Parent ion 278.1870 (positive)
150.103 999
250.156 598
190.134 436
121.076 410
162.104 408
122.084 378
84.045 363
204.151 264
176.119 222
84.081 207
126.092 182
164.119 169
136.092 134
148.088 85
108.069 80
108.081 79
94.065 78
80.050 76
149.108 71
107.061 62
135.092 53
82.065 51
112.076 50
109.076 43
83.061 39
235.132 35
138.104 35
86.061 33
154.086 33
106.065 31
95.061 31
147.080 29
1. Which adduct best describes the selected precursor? [M+H]+
2. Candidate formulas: C15H23N3O2 (+2.5 ppm), C13H28NO3P (-3.5 ppm), C14H28ClNO2 (-4.1 ppm), C12H27N3O2S (-9.6 ppm); 8 CHNOPSFCl formulas within 10 ppm
3. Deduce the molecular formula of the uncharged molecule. C15H23N3O2
4. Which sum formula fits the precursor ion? C15H24N3O2+
5. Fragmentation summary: 250.156 C13H20N3O2+; 190.134 C11H16N3+; 150.103 C8H12N3+
6. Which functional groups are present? ester, piperidine, pyrimidine
7. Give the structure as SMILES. c1(N2CCCC(C(=O)OCC)C2)cc(C)nc(CC)n1
8. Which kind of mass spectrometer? Bruker timsTOF Pro 2
9. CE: 60 eV
10. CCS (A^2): 167.7
